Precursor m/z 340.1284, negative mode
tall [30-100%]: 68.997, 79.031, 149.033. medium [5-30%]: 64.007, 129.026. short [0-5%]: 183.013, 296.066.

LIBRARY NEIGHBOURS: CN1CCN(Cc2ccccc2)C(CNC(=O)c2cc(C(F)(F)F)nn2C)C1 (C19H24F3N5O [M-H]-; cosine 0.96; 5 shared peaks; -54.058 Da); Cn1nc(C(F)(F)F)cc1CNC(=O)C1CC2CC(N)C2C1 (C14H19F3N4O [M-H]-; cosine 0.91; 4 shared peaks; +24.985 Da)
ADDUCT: [M-H]-
CANDIDATE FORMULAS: C16H18F3N3O2 (+1.7 ppm), C13H19F4N3O3 (-1.7 ppm), C10H21ClFN7O3 (-6.4 ppm); 56 CHNOPSFCl formulas within 10 ppm
FORMULA: C16H18F3N3O2
PRECURSOR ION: C16H17F3N3O2-
SMILES: CCOc1ccccc1C(C)NC(=O)c1cc(C(F)(F)F)nn1C
INSTRUMENT: Bruker timsTOF Pro 2
COLLISION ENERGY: 40 eV
CCS: 179.3
